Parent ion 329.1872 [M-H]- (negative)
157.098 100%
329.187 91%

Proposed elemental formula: C19H26N2O3. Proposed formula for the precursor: C19H25N2O3-. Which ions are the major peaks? 157.098 C7H13N2O2-. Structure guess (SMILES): CC1(NCC(=O)O)CCN(C(=O)Cc2ccc3c(c2)CCCC3)C1. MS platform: Bruker timsTOF Pro 2. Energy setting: 20 eV. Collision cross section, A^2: 190.9.
